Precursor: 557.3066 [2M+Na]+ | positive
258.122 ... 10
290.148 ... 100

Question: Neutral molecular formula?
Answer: C13H21N3O3
Question: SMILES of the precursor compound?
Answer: n1oc(C)nc1C(=O)NCC1(OC)CCCCCC1
Question: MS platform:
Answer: Bruker timsTOF Pro 2
Question: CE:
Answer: 40 eV
Question: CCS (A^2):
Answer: 250.6
